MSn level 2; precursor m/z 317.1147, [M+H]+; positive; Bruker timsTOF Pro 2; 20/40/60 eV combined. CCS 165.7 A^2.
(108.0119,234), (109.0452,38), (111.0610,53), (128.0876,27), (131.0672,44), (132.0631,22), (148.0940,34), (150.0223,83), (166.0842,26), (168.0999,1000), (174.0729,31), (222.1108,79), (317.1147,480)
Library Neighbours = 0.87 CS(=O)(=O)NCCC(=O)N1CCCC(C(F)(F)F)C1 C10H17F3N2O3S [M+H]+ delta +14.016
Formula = C11H19F3N2O3S
Smiles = CC1C(C(F)(F)F)CCCN1C(=O)CCNS(C)(=O)=O
